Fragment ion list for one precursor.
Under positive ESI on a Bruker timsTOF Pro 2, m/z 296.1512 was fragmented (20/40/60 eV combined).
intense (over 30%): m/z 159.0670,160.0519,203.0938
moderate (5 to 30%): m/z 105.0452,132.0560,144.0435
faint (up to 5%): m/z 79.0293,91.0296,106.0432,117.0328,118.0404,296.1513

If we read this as [M+H]+, the neutral should be 296.1512 - 1.0073 = 295.1439 Da.
The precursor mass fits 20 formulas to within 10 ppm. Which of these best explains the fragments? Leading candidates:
C13H18FN5O2 -1.8 ppm, 100%
C16H17N5O +2.1 ppm, 100%
C14H22N3O2P -3.5 ppm, 100%
C15H21NO5 +6.6 ppm, 86%
C13H21N5OS -9.3 ppm, 100%
Parsimony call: C16H17N5O (+2.1 ppm, RDBE 11) beats C13H18FN5O2, which covers the fragments equally but needs more heteroatom kinds.
Formulas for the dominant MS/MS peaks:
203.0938 C10H11N4O+, loss of C6H7N
160.0519 C8H6N3O+, loss of C8H12N2
159.0670 C8H7N4+, loss of C8H11NO
144.0435 C9H6NO+, loss of C7H12N4
132.0560 C7H6N3+, loss of C9H12N2O
Portions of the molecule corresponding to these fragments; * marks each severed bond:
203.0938 *CCNC(=O)c1c(C)nn2cccnc12
160.0519 *C(=O)c1c(C)nn2cccnc12
132.0560 *c1c(C)nn2cccnc12
Identified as Cc1nn2cccnc2c1C(=O)NCCNc1ccccc1 (molecular formula C16H17N5O).
